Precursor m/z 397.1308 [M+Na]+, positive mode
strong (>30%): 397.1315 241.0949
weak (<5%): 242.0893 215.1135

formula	C18H22N4O3S
fragments	242.0893 C11H13N3NaO2+, 241.0949 C12H14N2NaO2+
smiles	c1(CCNC(=O)Nc2nc3c(s2)COCC3)cccc(C(=O)N(C)C)c1
instrument	Bruker timsTOF Pro 2
collision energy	20 eV
ccs	192.1
